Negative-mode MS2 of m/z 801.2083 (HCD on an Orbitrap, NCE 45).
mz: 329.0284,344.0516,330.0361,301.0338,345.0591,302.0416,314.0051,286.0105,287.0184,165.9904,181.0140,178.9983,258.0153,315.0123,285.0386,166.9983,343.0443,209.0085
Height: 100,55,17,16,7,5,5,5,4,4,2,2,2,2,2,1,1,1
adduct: [M-H]-
neutral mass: 802.2168
formula: C34H42O22
precursor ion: C34H41O22-
fragments: 344.0516 C17H12O8-; 330.0361 C16H10O8-; 329.0284 C16H9O8-
np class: Shikimates and Phenylpropanoids; Flavonoids; Flavonols
groups: phenol, alcohol, methoxy, glycoside, benzene ring
name: 3-O-[b-D-Apiofuranosyl-(1-2)-[b-D-glucopyranosyl-(
smiles: COc1c(O)cc2oc(-c3ccc(O)c(OC)c3)c(OC3OC(COC4OC(CO)C(O)C(O)C4O)C(O)C(O)C3OC3OCC(O)(CO)C3O)c(=O)c2c1O
reported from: Spinacia oleracea
